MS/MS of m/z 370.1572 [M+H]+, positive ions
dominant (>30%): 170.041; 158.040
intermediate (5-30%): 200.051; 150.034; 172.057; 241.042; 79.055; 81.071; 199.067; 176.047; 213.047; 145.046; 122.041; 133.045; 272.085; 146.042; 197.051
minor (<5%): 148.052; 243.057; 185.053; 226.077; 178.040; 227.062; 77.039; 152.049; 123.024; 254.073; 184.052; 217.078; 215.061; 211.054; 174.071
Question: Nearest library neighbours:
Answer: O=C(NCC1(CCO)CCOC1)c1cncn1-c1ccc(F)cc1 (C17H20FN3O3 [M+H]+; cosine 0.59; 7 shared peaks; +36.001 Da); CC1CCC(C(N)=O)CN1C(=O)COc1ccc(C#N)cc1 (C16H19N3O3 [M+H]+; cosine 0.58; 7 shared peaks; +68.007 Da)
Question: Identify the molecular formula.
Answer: C20H20FN3O3
Question: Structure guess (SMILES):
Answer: Fc1ccc(-c2cc(C(=O)NC3CCC(O)CC3)c3c(C)noc3n2)cc1
Question: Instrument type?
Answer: Bruker timsTOF Pro 2
Question: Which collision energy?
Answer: 60 eV
Question: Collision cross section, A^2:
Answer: 194.7
